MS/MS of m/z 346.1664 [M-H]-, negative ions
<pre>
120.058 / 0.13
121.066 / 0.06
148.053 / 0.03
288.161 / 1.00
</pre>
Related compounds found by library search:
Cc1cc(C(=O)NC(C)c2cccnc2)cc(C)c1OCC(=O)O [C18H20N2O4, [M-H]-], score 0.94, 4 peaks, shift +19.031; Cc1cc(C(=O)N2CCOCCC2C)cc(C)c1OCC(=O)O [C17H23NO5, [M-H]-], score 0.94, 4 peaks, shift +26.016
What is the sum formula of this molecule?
C19H25NO5
Any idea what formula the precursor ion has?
C19H24NO5-
MS2 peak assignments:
288.161 C17H22NO3-, 121.066 C8H9O-, 120.058 C8H8O-
Assign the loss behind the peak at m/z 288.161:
C2H2O2
Structure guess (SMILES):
Cc1cc(C(=O)N2CCOC3CCCCC32)cc(C)c1OCC(=O)O
MS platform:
Bruker timsTOF Pro 2
Energy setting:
stepped 20/40/60 eV
Collision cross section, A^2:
185.2
